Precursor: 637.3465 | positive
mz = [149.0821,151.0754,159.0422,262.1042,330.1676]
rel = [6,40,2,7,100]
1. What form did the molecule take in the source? [2M+Na]+
2. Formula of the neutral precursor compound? C17H25NO4
3. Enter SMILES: COCC(=O)N(Cc1ccc(OC)cc1OC)C(C)C1CC1
4. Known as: N-(1-cyclopropylethyl)-N-[(2,4-dimethoxyphenyl)methyl]-2-methoxyacetamide
5. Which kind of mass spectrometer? Bruker timsTOF Pro 2
6. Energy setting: 60 eV
7. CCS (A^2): 269.8
